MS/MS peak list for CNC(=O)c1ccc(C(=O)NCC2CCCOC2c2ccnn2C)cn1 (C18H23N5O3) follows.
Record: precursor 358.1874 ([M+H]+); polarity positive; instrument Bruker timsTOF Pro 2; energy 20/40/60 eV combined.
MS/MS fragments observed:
{95.0608, 138} [C5H7N2+] {97.0655, 65} [C6H9O+] {108.0450, 53} [C6H6NO+] {121.0764, 70} [C7H9N2+] {133.0765, 54} [C8H9N2+] {135.0924, 83} [C8H11N2+] {163.0507, 325} [C8H7N2O2+] {167.1184, 999} [C9H15N2O+] {179.1188, 603} [C10H15N2O+] {358.1881, 879} [C18H24N5O3+].
CCS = 181.4
